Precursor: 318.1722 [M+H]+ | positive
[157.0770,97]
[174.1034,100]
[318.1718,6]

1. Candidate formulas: C16H28FNS2 (+0.6 ppm), C19H19N5 (+2.8 ppm), C9H25FN5O4P (+6.6 ppm); 25 CHNOPSFCl formulas within 10 ppm
2. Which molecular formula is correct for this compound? C19H19N5
3. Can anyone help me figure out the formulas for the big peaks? 174.1034 C10H12N3+; 157.0770 C10H9N2+
4. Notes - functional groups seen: nitrile, benzene ring, pyridine, pyrazole
5. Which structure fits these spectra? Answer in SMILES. Cc1cc(C)c(C#N)c(N(C)Cc2cnn(-c3ccccc3)c2)n1
6. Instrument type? Bruker timsTOF Pro 2
7. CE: 20 eV
8. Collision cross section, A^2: 179.8
